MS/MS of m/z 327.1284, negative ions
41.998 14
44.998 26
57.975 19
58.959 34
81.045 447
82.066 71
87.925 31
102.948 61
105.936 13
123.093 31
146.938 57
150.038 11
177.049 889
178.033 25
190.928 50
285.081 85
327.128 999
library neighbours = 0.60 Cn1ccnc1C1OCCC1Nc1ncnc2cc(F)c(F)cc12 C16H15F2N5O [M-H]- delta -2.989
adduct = [M-H]-
formula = C17H20N4OS
smiles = Cc1cc(C(=O)Nc2nc3c(C)ccc(C)c3s2)n(C(C)C)n1
instrument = Orbitrap ID-X, MSn scans merged into one pseudo-MS2
collision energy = NCE 20/40/60 merged
